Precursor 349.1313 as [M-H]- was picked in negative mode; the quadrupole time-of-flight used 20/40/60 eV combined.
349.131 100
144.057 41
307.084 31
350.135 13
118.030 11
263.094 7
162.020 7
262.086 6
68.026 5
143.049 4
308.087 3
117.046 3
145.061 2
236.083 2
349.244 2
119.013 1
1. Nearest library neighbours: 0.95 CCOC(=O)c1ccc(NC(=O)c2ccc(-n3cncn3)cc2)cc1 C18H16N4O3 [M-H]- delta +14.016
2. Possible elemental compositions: C18H26Cl2F2 (+1.8 ppm), C19H18N4O3 (+2.0 ppm), C13H25F3O5S (+3.1 ppm), C11H22F4N4O2S (-4.0 ppm), C12H26F3N2O2PS (-5.4 ppm); 74 CHNOPSFCl formulas within 10 ppm
3. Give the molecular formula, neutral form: C19H18N4O3
4. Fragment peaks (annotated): 307.084 C16H11N4O3-; 263.094 C15H11N4O-; 162.020 C8H4NO3-; 144.057 C8H6N3-; 118.030 C7H4NO-
5. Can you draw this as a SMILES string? CC(C)OC(=O)c1ccc(NC(=O)c2ccc(-n3cncn3)cc2)cc1
